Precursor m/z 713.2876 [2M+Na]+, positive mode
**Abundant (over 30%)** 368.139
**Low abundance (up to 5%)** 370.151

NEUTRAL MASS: 345.1489
FORMULA: C18H20FN3O3
GROUPS: amide, methoxy, benzene ring, pyrrolidine, aryl fluoride
SMILES: COC1CC(c2nc(C)no2)N(C(=O)CC=Cc2ccccc2F)C1
INSTRUMENT: Bruker timsTOF Pro 2
COLLISION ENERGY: 60 eV
CCS: 252.8
